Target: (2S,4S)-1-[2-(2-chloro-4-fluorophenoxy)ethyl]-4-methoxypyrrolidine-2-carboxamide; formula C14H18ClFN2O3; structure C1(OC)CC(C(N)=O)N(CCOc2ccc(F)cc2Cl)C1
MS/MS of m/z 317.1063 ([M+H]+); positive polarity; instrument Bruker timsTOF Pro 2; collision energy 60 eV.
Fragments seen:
strong (>30%): 80.0503 93.0582 94.0658 96.0819 109.0457
medium (5-30%): 68.0503 78.0345 82.0657 84.0451 92.0504 116.9911 138.0481
